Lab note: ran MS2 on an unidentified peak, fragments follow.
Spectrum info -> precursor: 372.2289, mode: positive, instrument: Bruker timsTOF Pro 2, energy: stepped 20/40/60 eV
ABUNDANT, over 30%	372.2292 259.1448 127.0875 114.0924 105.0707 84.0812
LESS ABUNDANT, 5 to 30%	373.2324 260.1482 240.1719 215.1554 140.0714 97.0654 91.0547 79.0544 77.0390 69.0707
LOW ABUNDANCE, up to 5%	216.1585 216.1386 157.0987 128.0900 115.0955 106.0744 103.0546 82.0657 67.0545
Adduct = [M+H]+
Formula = C21H29N3O3
Smiles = O=C(CCc1ccccc1)N1CCC(NC(=O)N2CCC3(COC3)C2)CC1
